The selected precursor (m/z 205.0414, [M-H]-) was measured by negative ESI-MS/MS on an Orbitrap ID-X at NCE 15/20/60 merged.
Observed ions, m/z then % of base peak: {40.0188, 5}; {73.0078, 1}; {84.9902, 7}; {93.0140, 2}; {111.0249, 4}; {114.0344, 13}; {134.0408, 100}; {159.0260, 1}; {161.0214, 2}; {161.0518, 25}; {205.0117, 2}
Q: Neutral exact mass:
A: 206.0492
Q: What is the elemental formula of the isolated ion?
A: C10H6FN2O2-
Q: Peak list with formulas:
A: 161.0518 C9H6FN2-; 111.0249 C6H4FO-
Q: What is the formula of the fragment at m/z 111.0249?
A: C6H4FO-
Q: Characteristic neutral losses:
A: CO2 (carbon dioxide) to 161.0518
Q: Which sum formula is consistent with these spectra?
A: C10H7FN2O2
Q: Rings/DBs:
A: 8
Q: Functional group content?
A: carboxylic acid; benzene ring; pyrazole; aryl fluoride
Q: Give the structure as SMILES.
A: O=C(O)c1c(F)cccc1-n1cccn1
